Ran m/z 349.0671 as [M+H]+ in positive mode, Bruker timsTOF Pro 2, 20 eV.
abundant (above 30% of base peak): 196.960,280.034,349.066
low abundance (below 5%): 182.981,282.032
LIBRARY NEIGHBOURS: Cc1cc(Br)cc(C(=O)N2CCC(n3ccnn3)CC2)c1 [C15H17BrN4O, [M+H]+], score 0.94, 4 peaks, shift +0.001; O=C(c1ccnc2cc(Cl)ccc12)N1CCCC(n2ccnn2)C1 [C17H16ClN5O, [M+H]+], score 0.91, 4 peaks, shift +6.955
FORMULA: C15H17BrN4O
FRAGMENTS: 280.034 C13H15BrNO+, 196.960 C8H6BrO+
NAME: 1-(3-bromo-5-methylbenzoyl)-4-(1H-1,2,4-triazol-1-yl)piperidine
SMILES: Cc1cc(Br)cc(C(=O)N2CCC(n3cncn3)CC2)c1
